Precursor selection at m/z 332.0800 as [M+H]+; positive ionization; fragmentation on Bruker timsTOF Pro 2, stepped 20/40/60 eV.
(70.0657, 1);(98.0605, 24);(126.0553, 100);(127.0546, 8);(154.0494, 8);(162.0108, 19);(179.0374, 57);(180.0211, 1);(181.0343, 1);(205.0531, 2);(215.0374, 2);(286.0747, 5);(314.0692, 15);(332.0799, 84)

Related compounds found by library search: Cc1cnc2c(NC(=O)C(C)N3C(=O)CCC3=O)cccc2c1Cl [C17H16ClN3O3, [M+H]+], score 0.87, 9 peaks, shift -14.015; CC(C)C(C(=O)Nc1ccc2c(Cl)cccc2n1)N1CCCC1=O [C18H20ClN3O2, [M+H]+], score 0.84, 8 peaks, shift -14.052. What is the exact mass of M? 331.0724. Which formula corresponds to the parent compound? C16H14ClN3O3. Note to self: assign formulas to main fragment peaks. 179.0374 C9H8ClN2+, 126.0553 C6H8NO2+, 98.0605 C5H8NO+. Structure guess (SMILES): c1cccc2c(Cl)cc(NC(=O)C(C)N3C(=O)CCC3=O)nc12.
